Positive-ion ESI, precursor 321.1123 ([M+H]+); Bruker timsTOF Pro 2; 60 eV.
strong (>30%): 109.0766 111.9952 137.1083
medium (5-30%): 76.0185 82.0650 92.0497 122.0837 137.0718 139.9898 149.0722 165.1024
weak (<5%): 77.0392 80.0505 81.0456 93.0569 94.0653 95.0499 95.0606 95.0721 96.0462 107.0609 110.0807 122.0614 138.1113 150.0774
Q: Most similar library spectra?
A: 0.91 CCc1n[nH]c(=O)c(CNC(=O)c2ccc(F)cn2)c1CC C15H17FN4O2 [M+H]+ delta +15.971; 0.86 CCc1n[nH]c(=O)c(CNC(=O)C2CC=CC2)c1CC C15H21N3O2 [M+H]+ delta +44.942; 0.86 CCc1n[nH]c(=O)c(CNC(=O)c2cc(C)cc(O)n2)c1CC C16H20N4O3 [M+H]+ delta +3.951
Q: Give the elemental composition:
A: C15H17ClN4O2
Q: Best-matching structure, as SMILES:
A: c1(CC)n[nH]c(=O)c(CNC(=O)c2ncccc2Cl)c1CC
